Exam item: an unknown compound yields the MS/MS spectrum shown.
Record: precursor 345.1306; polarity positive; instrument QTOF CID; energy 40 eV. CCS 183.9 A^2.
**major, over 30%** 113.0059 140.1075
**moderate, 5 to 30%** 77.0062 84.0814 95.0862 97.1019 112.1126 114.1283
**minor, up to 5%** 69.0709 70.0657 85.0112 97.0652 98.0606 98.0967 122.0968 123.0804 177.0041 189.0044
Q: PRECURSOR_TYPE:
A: [M+H]+
Q: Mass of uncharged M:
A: 344.1228
Q: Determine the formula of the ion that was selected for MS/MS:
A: C15H25N2O3S2+
Q: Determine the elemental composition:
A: C15H24N2O3S2
Q: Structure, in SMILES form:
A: CCS(=O)(=O)c1ccc(CNC(=O)N2CCCCCC2C)s1
Q: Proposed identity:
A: N-{[5-(ethanesulfonyl)thiophen-2-yl]methyl}-2-methylazepane-1-carboxamide
